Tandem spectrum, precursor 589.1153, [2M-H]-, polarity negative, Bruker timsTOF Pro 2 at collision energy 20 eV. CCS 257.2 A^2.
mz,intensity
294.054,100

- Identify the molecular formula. C14H14ClNO4
- Which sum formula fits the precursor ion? C28H27Cl2N2O8-
- What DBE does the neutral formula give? 8
